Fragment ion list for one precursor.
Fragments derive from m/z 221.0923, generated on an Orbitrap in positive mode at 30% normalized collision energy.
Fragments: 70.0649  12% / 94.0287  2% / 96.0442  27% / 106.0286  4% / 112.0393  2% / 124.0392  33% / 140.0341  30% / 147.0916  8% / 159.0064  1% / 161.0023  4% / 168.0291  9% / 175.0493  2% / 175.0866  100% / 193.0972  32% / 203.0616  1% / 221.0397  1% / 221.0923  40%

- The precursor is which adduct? [M+H]+
- From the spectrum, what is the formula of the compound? C11H12N2O3
- Please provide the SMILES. O=C(O)c1cccc(C(=O)N2CCCC2)n1
- Which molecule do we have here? 6-(pyrrolidine-1-carbonyl)pyridine-2-carboxylic acid
